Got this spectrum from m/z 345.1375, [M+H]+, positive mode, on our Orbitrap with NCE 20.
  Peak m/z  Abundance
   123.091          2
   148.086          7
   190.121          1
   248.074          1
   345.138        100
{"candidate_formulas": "C9H24N6O4S2 (+0.5 ppm), C17H20N4O2S (-1.4 ppm), C19H21ClN2O2 (+3.1 ppm), C12H23F3N4S2 (-4.1 ppm), C12H24O11 (-4.8 ppm); 33 CHNOPSFCl formulas within 5 ppm", "formula": "C17H20N4O2S", "fragments": "148.086 C8H10N3+", "groups": "sulfonamide, benzene ring, pyrazole, pyrimidine", "smiles": "Cc1cccc(S(=O)(=O)NCCCc2cnc3cc(C)nn3c2)c1"}
